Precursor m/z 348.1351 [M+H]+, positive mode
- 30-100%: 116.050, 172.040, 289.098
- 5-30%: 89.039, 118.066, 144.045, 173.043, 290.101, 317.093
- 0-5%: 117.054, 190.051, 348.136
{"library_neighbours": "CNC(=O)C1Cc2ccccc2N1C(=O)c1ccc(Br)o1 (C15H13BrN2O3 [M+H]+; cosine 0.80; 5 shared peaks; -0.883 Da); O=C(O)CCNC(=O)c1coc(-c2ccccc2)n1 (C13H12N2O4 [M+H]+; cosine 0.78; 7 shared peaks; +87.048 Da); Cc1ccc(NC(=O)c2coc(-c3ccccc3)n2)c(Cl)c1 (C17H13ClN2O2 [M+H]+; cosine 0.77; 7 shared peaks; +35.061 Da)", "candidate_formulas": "C20H17N3O3 (+2.4 ppm), C11H25NO9S (+8.1 ppm), C17H18F5NO (-8.7 ppm); 76 CHNOPSFCl formulas within 10 ppm", "formula": "C20H17N3O3", "neutral_losses": "CH5N (methylamine) to 317.093", "rdbe": "14", "smiles": "CNC(=O)C1Cc2ccccc2N1C(=O)c1coc(-c2ccccc2)n1", "instrument": "Bruker timsTOF Pro 2", "collision_energy": "stepped 20/40/60 eV", "ccs": "180.4"}
